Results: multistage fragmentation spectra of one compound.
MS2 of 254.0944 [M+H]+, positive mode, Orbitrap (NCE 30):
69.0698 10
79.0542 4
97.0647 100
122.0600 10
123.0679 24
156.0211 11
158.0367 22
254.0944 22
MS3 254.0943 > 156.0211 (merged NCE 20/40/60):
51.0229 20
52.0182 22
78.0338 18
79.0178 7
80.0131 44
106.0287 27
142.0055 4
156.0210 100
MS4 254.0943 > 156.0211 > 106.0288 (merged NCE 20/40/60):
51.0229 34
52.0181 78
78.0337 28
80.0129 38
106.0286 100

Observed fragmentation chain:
C13H17ClNO2+ -(C6H10O)-> C7H7ClNO+ -(CH3Cl)-> C6H4NO+
Question: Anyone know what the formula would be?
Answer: C13H16ClNO2
Question: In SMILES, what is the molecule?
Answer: COc1ccc(NC(=O)C2CC2(C)C)cc1Cl
